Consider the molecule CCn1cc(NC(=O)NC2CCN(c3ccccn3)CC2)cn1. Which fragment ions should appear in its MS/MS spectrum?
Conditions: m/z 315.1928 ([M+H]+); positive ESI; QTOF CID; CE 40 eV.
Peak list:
MZ | 78.035 | 107.061 | 110.035 | 112.088 | 133.077 | 138.067 | 159.092 | 161.108 | 204.114
Intensity | 0.06 | 1.00 | 0.03 | 0.06 | 0.22 | 0.08 | 0.04 | 0.30 | 0.22
ion | C5H4N+ | C6H7N2+ | C4H4N3O+ | C5H10N3+ | C8H9N2+ | C6H8N3O+ | C10H11N2+ | C10H13N2+ | C11H14N3O+
Ion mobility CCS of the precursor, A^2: 179.0
